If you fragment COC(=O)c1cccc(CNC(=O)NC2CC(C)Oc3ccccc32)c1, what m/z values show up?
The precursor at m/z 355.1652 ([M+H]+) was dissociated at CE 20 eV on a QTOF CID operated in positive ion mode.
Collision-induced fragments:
strong (>30%): 147.0812 [C10H11O+]
medium (5-30%): 177.0668 [C9H9N2O2+] 209.0928 [C10H13N2O3+]
weak (<5%): 91.0549 [C7H7+]
